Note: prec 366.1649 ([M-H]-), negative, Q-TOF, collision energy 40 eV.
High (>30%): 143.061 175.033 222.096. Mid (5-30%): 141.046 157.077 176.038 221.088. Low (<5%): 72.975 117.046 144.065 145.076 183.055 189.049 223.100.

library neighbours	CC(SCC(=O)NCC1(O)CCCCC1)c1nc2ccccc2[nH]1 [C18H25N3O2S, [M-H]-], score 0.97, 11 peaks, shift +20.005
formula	C21H25N3OS
name	2-{[1-(1H-1,3-benzodiazol-2-yl)ethyl]sulfanyl}-N-(4-phenylbutan-2-yl)acetamide
smiles	CC(CCc1ccccc1)NC(=O)CSC(C)c1nc2ccccc2[nH]1
